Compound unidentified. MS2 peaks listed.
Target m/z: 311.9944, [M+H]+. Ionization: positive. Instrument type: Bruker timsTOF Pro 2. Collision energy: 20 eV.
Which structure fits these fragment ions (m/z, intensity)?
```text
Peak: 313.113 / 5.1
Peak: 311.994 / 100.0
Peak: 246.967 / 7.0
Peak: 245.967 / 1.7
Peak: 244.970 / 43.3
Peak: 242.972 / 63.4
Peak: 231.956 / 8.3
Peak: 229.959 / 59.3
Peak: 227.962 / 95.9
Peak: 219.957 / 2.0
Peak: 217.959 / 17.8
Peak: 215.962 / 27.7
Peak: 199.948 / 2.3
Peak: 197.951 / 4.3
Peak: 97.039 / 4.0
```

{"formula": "C12H7Cl2N3O3", "smiles": "Cc1noc(CN2C(=O)c3cc(Cl)c(Cl)cc3C2=O)n1"}
